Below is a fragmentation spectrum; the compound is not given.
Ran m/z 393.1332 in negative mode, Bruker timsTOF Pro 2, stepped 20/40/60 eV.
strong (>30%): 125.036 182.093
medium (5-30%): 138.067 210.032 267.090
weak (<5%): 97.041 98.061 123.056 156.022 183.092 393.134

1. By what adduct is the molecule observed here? [M-H]-
2. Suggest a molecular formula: C18H23ClN4O4
3. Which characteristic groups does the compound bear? urea, benzene ring, morpholine, aryl chloride
4. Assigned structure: O=C(NCc1ccc(Cl)cc1OCC)N1CC(C)OC(c2nc(C)no2)C1
